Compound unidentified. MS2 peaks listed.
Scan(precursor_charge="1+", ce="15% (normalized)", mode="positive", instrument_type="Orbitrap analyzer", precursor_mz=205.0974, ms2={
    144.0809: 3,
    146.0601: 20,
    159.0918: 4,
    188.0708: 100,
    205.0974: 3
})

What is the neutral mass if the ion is [M+H]+? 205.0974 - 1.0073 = 204.0901 Da.
5 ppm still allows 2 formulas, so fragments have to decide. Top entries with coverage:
C11H12N2O2 +1.2 ppm, 100%
C8H13FN2O3 -4.4 ppm, 0%
Evidence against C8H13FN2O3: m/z 159.0918 is matched only by C10H11N2+ from C11H12N2O2.
The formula C11H12N2O2 best accounts for the observed fragments, at +1.2 ppm and RDBE 7.
Main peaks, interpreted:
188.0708 C11H10NO2+, loss of ammonia (H3N)
159.0918 C10H11N2+, loss of formic acid (or H2O + CO) (CH2O2); tryptophan immonium
144.0809 C10H10N+, loss of CH3NO2
Substructures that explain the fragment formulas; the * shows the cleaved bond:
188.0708 *C(Cc1c[nH]c2ccccc12)C(=O)O
159.0918 *C(N)Cc1c[nH]c2ccccc12
144.0809 *C(*)Cc1c[nH]c2ccccc12
Compound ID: tryptophan; molecular formula C11H12N2O2; SMILES NC(Cc1c[nH]c2ccccc12)C(=O)O
